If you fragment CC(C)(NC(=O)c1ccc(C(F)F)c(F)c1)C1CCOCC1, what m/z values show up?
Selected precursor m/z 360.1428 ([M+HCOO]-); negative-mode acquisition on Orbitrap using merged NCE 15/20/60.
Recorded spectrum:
44.9977:27 105.0142:3[C7H2F-] 125.0203:12[C7H3F2-] 143.0309:30 145.0265:34[C7H4F3-] 314.1375:100[C16H19F3NO2-]
